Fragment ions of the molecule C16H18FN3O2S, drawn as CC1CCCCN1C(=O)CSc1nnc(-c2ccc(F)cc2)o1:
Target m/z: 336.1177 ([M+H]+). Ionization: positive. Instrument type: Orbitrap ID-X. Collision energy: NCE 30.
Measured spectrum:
55.054 ; intensité 2 / 98.096 ; intensité 41 / 100.112 ; intensité 74 / 121.044 ; intensité 17 / 123.024 ; intensité 14 / 125.016 ; intensité 14 /
126.091 ; intensité 19 / 130.068 ; intensité 8 / 140.107 ; intensité 16 / 144.084 ; intensité 5 / 163.030 ; intensité 2 / 165.046 ; intensité 2 /
167.086 ; intensité 5 / 172.079 ; intensité 65 / 177.046 ; intensité 100 / 201.047 ; intensité 3 / 215.085 ; intensité 8 / 230.074 ; intensité 6 /
237.013 ; intensité 17 / 336.117 ; intensité 9
